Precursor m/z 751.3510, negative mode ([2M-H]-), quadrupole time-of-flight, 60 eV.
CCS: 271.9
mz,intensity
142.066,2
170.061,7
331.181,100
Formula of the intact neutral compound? C23H24N2O3. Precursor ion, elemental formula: C46H47N4O6-. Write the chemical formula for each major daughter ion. 331.181 C22H23N2O-; 170.061 C11H8NO-. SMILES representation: Cc1cccc2[nH]cc(CC(=O)N3CCC(C(=O)O)(c4ccccc4)CC3)c12. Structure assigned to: 1-[2-(4-methyl-1H-indol-3-yl)acetyl]-4-phenylpiperidine-4-carboxylic acid.
